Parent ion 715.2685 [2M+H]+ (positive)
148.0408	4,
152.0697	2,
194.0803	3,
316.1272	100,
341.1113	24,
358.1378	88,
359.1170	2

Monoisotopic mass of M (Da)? 357.1300. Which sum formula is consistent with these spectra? C16H18F3N3O3. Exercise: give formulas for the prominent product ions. 358.1378 C16H19F3N3O3+; 316.1272 C14H17F3N3O2+. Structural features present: amide, benzene ring, piperidine, trifluoromethyl. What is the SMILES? CC(=O)N1CC(NC(=O)c2cccc(C(N)=O)c2)CCC1C(F)(F)F. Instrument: Bruker timsTOF Pro 2. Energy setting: 40 eV. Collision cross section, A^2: 253.9.
